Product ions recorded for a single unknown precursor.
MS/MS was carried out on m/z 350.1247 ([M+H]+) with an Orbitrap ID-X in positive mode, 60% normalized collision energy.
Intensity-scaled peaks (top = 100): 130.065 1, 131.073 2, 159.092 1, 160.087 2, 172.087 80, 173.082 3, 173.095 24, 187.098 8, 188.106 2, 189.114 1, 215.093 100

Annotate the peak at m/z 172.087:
C10H10N3+
Formula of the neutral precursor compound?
C18H15N5O3
RDBE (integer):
14
Functional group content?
amide, pyridine, furan, pyrazole
Compound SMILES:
c1cnccc1-c1cc(CNC(=O)c2cc(-c3ccco3)on2)n(C)n1
